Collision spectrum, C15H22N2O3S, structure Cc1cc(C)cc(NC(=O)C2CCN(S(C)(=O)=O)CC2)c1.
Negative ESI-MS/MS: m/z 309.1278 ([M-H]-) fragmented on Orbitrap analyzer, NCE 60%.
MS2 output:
+++ (30-100%): m/z 93.9963, 120.0815
++ (5-30%): m/z 63.9619, 78.9729, 78.9854, 231.1503
